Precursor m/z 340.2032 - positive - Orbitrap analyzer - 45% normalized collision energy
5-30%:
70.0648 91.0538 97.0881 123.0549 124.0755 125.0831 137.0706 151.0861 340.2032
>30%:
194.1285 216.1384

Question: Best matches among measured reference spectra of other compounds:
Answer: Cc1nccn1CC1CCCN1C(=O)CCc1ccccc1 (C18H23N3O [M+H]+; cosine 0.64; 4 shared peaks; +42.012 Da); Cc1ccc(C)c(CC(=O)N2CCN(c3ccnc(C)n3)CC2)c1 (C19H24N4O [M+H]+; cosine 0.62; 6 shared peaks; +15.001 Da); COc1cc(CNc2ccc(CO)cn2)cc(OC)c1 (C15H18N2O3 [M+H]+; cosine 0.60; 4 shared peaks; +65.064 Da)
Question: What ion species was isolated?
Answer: [M+H]+
Question: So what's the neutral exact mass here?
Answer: 339.1947
Question: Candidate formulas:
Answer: C10H26FN9OS (-1.7 ppm), C12H27ClFN7O (+2.8 ppm), C11H27FN7O2P (+3.3 ppm), C20H25N3O2 (+3.7 ppm), C10H23F2N9O2 (+4.9 ppm); 14 CHNOPSFCl formulas within 5 ppm
Question: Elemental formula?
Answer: C20H25N3O2
Question: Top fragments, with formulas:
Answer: 216.1384 C14H18NO+; 194.1285 C10H16N3O+; 151.0861 C8H11N2O+; 137.0706 C7H9N2O+; 70.0648 C4H8N+
Question: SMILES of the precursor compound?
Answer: COc1cnccc1N1CCN(C(=O)C(C)Cc2ccccc2)CC1
